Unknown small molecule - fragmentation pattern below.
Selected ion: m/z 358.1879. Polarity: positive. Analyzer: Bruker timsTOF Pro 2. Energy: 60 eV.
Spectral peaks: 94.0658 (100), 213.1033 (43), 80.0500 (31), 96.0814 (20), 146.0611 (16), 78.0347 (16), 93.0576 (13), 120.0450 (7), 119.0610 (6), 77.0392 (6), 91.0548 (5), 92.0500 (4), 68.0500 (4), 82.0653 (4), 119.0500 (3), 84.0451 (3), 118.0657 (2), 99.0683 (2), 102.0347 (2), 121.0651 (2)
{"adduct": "[M+H]+", "precursor_ion": "C18H24N5O3+", "formula": "C18H23N5O3", "smiles": "CCn1c(C2CC(OC)CN2CCOc2ccccc2C#N)n[nH]c1=O"}
